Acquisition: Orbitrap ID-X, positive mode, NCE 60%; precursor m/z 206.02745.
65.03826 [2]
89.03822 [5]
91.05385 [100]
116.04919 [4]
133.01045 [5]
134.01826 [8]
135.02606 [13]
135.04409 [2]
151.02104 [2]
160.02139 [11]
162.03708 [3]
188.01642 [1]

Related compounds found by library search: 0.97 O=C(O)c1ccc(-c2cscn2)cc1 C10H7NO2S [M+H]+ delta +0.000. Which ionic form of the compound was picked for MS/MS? [M+H]+. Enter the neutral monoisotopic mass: 205.0197. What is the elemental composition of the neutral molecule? C10H7NO2S. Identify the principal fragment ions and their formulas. 160.02139 C9H6NS+; 89.03822 C7H5+. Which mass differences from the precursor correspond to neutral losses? CH2O2 (formic acid (or H2O + CO)) to 160.02139. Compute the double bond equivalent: 8. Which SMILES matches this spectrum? O=C(O)c1cccc(-c2cscn2)c1. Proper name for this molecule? 3-(1,3-thiazol-4-yl)benzoic acid.
